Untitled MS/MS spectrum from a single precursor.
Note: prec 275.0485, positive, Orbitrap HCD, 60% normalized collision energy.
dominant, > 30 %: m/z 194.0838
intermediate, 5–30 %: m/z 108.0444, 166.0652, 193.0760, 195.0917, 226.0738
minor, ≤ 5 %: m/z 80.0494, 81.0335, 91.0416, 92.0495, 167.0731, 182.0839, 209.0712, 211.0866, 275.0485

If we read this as [M+H]+, the neutral should be 275.0485 - 1.0073 = 274.0412 Da.
Within 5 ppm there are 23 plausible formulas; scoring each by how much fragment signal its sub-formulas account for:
C13H10N2O3S 0.0 ppm, 100%
C11H4F2N6O -0.9 ppm, 10%
C13H8ClFN4 -3.4 ppm, 25%
Result: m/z 194.0838 explained (C13H10N2+, C13H10N2O3S); not explained (C13H8ClFN4).
Top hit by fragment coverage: C13H10N2O3S [0.0 ppm, RDBE 10]
Main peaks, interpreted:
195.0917 C13H11N2+, loss of sulfur trioxide (O3S)
194.0838 C13H10N2+, loss of HO3S
193.0760 C13H9N2+, loss of H2O3S
Fragmentation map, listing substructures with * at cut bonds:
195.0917 *c1ccc2nc(-c3ccccc3)[nH]c2c1
194.0838 *c1ccc2nc(-c3ccccc3)[nH]c2c1
193.0760 *c1ccc2nc(-c3ccccc3)[nH]c2c1
So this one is Ensulizole, C13H10N2O3S, with SMILES O=S(=O)(O)c1ccc2nc(-c3ccccc3)[nH]c2c1.
Chemical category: Phenylbenzimidazoles
